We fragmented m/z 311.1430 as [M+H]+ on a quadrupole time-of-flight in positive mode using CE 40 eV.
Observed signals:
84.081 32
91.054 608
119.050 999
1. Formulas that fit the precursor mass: C15H22N2O3S (+2.0 ppm), C13H27O4PS (-3.4 ppm), C7H18F4N6O3 (-6.2 ppm), C17H20F2O3 (-7.5 ppm); 37 CHNOPSFCl formulas within 10 ppm
2. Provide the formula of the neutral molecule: C15H22N2O3S
3. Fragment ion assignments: 119.050 C8H7O+; 91.054 C7H7+; 84.081 C5H10N+
4. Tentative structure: CCS(=O)(=O)N1CCC(NC(=O)c2cccc(C)c2)CC1
